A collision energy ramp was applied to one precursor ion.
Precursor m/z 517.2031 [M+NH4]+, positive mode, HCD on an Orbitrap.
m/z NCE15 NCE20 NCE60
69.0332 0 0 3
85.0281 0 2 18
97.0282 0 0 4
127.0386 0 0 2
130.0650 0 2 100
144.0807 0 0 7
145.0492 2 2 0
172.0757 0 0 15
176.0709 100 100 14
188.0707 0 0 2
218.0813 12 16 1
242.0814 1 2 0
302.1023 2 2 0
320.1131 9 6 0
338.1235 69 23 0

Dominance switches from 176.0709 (C10H10NO2+) to 130.0650 (C9H8N+) across the collision energy range.
Label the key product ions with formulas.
338.1235 C16H20NO7+; 218.0813 C12H12NO3+; 176.0709 C10H10NO2+; 172.0757 C11H10NO+; 130.0650 C9H8N+; 85.0281 C4H5O2+
Formula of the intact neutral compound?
C22H29NO12
Compound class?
Nucleoside and nucleotide analogues / 1-pyranosylindoles
Canonical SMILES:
OC(=O)Cc1cn(C2OC(CO)C(O)C(O)C2OC2OC(CO)C(O)C(O)C2O)c2ccccc12
